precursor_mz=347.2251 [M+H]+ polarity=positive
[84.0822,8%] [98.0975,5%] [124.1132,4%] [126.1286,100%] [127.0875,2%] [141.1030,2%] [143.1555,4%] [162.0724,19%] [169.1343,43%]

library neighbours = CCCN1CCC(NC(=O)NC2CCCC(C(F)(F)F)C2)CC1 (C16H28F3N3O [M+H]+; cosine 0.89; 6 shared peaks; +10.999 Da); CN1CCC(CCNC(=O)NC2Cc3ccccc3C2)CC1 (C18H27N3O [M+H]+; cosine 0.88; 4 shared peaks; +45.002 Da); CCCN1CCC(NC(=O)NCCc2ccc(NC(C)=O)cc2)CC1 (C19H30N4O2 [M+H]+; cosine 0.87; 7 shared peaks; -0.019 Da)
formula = C19H27FN4O
diagnostic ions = 84.0822 = tetrahydropyridinium (piperidine type)
groups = tertiary amine, urea, benzene ring, indole, piperidine, aryl fluoride
smiles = CCCN1CCC(NC(=O)NCCc2c[nH]c3ccc(F)cc23)CC1
name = 3-[2-(5-fluoro-1H-indol-3-yl)ethyl]-1-(1-propylpiperidin-4-yl)urea
instrument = Bruker timsTOF Pro 2
collision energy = 40 eV
ccs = 177.8
